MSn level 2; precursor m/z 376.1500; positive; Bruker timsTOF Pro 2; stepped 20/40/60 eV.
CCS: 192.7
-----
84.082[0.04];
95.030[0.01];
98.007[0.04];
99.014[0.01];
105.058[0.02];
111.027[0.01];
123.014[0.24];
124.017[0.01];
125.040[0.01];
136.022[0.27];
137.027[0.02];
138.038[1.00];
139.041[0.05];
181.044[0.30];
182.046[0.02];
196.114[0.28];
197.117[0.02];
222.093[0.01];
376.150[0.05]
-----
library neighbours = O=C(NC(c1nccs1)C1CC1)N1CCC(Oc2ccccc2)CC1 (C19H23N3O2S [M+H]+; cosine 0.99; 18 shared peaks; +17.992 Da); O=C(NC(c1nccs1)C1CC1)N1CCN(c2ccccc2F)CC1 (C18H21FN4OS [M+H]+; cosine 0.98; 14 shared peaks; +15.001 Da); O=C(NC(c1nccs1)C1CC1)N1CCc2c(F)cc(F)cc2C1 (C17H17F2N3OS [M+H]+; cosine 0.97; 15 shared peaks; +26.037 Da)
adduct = [M+H]+
formula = C19H22FN3O2S
fragments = 196.114 C11H15FNO+, 84.082 C5H10N+
diagnostic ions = 84.082 = tetrahydropyridinium (piperidine type)
groups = urea, benzene ring, piperidine, thiazole, aryl fluoride
name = N-[cyclopropyl(1,3-thiazol-2-yl)methyl]-4-(4-fluorophenoxy)piperidine-1-carboxamide
smiles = O=C(NC(c1nccs1)C1CC1)N1CCC(Oc2ccc(F)cc2)CC1
